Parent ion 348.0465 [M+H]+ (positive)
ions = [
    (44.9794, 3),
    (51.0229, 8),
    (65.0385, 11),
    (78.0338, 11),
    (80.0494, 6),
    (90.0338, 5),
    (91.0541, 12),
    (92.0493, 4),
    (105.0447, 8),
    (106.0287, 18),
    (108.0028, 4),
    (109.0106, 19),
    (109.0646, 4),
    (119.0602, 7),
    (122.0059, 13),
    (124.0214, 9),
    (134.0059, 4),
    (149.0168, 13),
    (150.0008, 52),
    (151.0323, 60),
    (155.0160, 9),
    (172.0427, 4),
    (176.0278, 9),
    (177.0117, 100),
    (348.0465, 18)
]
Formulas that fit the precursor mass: C9H14N7O2PS2 (+1.2 ppm), C12H11F2N3O5S (+1.4 ppm), C15H13N3O3S2 (-1.8 ppm); 58 CHNOPSFCl formulas within 5 ppm
Formula: C15H13N3O3S2
Which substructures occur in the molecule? sulfonamide; urea; benzene ring; thiazole
Canonical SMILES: Cc1ccc(S(=O)(=O)NC(=O)Nc2nc3ccccc3s2)cc1
Which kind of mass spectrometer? Orbitrap ID-X, MSn scans merged into one pseudo-MS2
Collision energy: NCE 20/30/40/60 merged
